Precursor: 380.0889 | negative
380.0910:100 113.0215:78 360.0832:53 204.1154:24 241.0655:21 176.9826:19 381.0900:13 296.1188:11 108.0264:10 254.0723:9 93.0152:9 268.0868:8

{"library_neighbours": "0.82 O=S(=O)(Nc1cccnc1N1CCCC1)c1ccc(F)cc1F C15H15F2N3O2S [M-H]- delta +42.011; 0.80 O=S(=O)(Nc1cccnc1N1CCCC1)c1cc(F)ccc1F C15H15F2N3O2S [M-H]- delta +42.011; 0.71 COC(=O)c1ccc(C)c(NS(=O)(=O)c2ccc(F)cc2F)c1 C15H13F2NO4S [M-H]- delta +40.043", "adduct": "[M-H]-", "formula": "C17H17F2N3O3S", "fragments": "360.0832 C17H15FN3O3S-, 176.9826 C6H3F2O2S-, 113.0215 C6H3F2-", "neutral_losses": "FH (hydrogen fluoride) to 360.0832", "groups": "amide; aniline nitrogen; sulfonamide; benzene ring; pyrrolidine; aryl fluoride", "smiles": "C1CCN(c2ccc(C(N)=O)cc2NS(=O)(=O)c2ccc(F)cc2F)C1", "instrument": "Bruker timsTOF Pro 2", "collision_energy": "40 eV", "ccs": "182.4"}
